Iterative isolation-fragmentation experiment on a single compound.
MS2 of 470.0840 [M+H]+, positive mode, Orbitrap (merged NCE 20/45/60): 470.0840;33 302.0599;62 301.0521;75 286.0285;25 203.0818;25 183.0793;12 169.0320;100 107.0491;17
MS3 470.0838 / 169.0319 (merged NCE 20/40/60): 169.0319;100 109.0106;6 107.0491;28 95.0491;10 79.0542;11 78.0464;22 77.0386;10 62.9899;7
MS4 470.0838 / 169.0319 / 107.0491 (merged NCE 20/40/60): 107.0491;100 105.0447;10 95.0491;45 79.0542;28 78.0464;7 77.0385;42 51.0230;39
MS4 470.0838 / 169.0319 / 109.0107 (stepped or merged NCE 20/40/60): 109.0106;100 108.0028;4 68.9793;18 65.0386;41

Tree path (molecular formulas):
C22H20N3O5S2+, minus C14H11N3O3S gives C8H9O2S+, minus CH2OS gives C7H7O+
C22H20N3O5S2+, minus C14H11N3O3S gives C8H9O2S+, minus C2H4O2 gives C6H5S+
Formula: C22H19N3O5S2
Class: Organoheterocyclic compounds / Benzimidazoles
Smiles: n1cn(-c2cc(OCc3ccccc3S(C)(=O)=O)c(C#N)s2)c2cc(OC)c(OC)cc12
